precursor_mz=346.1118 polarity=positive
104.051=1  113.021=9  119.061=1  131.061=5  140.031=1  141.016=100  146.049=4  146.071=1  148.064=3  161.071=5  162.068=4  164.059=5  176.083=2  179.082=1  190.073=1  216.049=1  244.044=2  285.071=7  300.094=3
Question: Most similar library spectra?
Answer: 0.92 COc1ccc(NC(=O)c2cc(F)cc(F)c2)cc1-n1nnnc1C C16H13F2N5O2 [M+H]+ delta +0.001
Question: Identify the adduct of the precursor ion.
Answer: [M+H]+
Question: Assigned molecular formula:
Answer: C16H13F2N5O2
Question: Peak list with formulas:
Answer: 141.016 C7H3F2O+, 113.021 C6H3F2+
Question: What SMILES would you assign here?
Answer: COc1ccc(NC(=O)c2ccc(F)cc2F)cc1-n1nnnc1C
Question: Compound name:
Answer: 2,4-difluoro-N-[4-methoxy-3-(5-methyl-1H-1,2,3,4-tetrazol-1-yl)phenyl]benzamide
Question: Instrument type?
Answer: Bruker timsTOF Pro 2
Question: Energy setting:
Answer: 40 eV
Question: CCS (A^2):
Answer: 183.9
